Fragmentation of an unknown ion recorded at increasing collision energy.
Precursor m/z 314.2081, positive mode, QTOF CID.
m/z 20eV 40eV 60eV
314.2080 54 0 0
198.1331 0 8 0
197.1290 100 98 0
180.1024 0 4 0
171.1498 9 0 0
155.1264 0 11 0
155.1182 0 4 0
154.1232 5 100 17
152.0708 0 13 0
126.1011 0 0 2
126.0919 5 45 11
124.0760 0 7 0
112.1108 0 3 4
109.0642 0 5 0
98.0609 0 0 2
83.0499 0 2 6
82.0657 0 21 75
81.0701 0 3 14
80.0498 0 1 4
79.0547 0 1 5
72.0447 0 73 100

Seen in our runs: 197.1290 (C10H17N2O2+) tops the low-energy scan, 72.0447 (C3H6NO+) tops the high-energy scan.
Question: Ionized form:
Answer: [M+H]+
Question: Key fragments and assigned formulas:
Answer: 197.1290 C10H17N2O2+; 154.1232 C9H16NO+; 152.0708 C8H10NO2+; 126.0919 C7H12NO+; 82.0657 C5H8N+; 81.0701 C6H9+; 72.0447 C3H6NO+
Question: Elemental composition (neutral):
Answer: C15H27N3O4
Question: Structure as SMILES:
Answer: CN(C)C(=O)CC1CCN(C(=O)NCC2COCCO2)CC1
